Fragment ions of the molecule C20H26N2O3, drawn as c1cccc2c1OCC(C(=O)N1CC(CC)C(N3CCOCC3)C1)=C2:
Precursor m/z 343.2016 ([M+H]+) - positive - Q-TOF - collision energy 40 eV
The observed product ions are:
strong (>30%): 115.0552 159.0449
medium (5-30%): 131.0501
